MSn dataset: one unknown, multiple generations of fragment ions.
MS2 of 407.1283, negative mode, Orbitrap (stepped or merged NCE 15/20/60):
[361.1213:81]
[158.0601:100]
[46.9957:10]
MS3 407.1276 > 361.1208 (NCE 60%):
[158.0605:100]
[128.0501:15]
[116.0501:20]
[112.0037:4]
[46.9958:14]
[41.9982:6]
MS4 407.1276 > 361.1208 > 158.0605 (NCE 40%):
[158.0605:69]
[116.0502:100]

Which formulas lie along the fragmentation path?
C19H23N2O6S- -(CH2O2)-> C18H21N2O4S- -(C8H13NO3S)-> C10H8NO-
Ion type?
[M+HCOO]-
Give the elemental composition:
C18H22N2O4S
Propose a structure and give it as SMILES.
COC(=O)C(CCSC)NC(=O)Cn1cc(C(C)=O)c2ccccc21
